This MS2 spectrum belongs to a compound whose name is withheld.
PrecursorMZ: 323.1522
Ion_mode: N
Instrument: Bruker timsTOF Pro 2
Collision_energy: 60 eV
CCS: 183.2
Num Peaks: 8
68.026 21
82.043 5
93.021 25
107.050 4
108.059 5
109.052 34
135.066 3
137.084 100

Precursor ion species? [M-H]-. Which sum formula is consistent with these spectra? C18H20N4O2. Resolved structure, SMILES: Cc1ccc2c(CC(=O)N3CCCC3c3nc[nH]n3)coc2c1C.
